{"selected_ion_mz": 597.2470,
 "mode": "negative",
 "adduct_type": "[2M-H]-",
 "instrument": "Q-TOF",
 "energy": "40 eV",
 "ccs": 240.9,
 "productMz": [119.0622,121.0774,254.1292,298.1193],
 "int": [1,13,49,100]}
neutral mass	299.1270
formula	C16H17N3O3
fragments	298.1193 C16H16N3O3-, 254.1292 C15H16N3O-, 121.0774 C7H9N2-
groups	carboxylic acid, amide, benzene ring, pyrazole
smiles	Cc1ccc(NC(=O)c2cnn3c2CCCC3)cc1C(=O)O
